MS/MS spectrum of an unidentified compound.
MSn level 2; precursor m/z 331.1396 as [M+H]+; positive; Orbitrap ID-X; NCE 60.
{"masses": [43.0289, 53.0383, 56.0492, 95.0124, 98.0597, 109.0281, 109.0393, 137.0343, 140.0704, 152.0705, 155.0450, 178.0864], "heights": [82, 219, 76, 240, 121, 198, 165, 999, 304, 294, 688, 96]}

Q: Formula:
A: C16H18N4O4
Q: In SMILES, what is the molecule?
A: Cc1cc(OC2CN(C(=O)c3ccc(=O)n(C)n3)C2)cc(=O)n1C
